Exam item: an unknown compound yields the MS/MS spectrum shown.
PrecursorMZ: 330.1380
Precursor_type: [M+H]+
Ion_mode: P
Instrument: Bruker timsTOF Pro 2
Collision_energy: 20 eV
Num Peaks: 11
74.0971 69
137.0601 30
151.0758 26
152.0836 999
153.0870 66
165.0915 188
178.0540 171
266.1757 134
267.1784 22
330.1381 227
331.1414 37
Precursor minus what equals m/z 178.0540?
C9H12O2
Candidate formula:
C15H23NO5S
Double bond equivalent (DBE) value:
5
Any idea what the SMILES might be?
CCN(CC)C(=O)CS(=O)(=O)c1cc(OC)c(OC)cc1C
Name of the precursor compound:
2-(4,5-dimethoxy-2-methylbenzenesulfonyl)-N,N-diethylacetamide
